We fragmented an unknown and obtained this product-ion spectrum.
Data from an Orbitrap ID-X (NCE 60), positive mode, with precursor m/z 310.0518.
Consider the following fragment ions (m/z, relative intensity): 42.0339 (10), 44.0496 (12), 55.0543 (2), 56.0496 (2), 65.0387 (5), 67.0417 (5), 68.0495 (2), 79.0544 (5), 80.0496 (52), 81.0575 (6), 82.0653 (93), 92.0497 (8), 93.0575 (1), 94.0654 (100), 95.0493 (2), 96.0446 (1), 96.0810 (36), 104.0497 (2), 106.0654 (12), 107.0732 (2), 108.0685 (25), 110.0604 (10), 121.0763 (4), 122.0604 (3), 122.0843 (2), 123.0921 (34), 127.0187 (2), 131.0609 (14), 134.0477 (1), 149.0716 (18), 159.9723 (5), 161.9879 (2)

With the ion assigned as [M+H-H2O]+, the free molecule has mass 310.0518 + 17.0033 = 327.0551.
My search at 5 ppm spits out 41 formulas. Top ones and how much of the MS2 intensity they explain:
C10H16ClFN3O4P 0.0 ppm, 100%
C9H12ClF2N5O4 +1.5 ppm, 100%
C8H12F2N5O5P +2.1 ppm, 100%
C14H15Cl2N3O2 +2.9 ppm, 100%
Result: C14H15Cl2N3O2 (+2.9 ppm, RDBE 8). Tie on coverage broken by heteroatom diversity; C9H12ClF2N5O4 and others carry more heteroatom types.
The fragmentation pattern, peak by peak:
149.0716 C8H9N2O+, loss of C6H5Cl2N
123.0921 C7H11N2+, loss of C7H3Cl2NO
108.0685 C6H8N2+, loss of C8H6Cl2NO
96.0810 C6H10N+, loss of C8H4Cl2N2O
94.0654 C6H8N+, loss of C8H6Cl2N2O
82.0653 C5H8N+, loss of C9H6Cl2N2O
80.0496 C5H6N+, loss of C9H8Cl2N2O
For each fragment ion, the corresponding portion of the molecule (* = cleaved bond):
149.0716 *C(=O)NCC(*)c1cccn1C
123.0921 *NCC(*)c1cccn1C
96.0810 *C(*)c1cccn1C
94.0654 *C(*)c1cccn1C
It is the C14H15Cl2N3O2 compound drawn as Cn1cccc1C(O)CNC(=O)Nc1ccc(Cl)c(Cl)c1.
